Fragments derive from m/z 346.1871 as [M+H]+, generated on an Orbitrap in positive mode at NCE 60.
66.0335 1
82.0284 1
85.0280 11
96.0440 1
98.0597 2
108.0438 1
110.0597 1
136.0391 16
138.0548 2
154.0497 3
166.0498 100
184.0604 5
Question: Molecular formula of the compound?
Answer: C17H23N5O3
Question: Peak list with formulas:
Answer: 166.0498 C8H8NO3+, 136.0391 C7H6NO2+
Question: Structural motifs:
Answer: amide, methoxy, pyridine, piperidine
Question: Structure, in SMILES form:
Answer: C(C)c1nc(C2CCN(C(=O)c3ccc(OC)nc3OC)CC2)n[nH]1
Question: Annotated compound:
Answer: 3-[4-(5-ETHYL-4H-1,2,4-TRIAZOL-3-YL)PIPERIDINE-1-CARBONYL]-2,6-DIMETHOXYPYRIDINE
